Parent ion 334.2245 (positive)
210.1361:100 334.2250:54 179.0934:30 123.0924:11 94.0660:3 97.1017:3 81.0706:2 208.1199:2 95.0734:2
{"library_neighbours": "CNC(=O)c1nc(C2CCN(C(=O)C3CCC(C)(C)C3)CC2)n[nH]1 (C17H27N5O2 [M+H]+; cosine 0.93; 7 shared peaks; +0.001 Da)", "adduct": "[M+H]+", "candidate_formulas": "C17H27N5O2 (+2.2 ppm), C15H32N3O3P (-2.7 ppm), C17H35NOS2 (+3.7 ppm), C12H28ClN9 (+4.8 ppm), C12H27F4N5O (+6.2 ppm); 13 CHNOPSFCl formulas within 10 ppm", "formula": "C17H27N5O2", "name": "N-methyl-3-{1-[2-(2-methylcyclopentyl)acetyl]piperidin-4-yl}-1H-1,2,4-triazole-5-carboxamide", "smiles": "C1(CC(=O)N2CCC(c3n[nH]c(C(=O)NC)n3)CC2)CCCC1C", "instrument": "Bruker timsTOF Pro 2", "collision_energy": "stepped 20/40/60 eV", "ccs": "178.6"}
